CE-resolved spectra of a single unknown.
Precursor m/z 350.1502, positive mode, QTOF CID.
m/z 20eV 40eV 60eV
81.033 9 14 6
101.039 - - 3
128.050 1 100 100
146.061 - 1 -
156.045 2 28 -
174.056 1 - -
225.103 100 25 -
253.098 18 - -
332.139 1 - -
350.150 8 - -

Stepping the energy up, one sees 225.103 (C14H13N2O+) lose its lead to 128.050 (C9H6N+).
Precursor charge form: [M+H]+. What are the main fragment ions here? 253.098 C15H13N2O2+; 225.103 C14H13N2O+; 156.045 C10H6NO+; 128.050 C9H6N+; 81.033 C5H5O+. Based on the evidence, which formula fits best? C20H19N3O3. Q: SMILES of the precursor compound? O=C(NCc1ccco1)C1CCCN1C(=O)c1ccc2ccccc2n1.
